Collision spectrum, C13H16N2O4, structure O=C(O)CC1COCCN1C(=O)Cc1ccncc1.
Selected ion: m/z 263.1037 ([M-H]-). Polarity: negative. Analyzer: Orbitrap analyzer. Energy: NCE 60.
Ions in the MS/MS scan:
55.018 93
57.034 139
59.013 189
60.045 80
83.013 997
92.050 338
118.029 196
144.066 1000
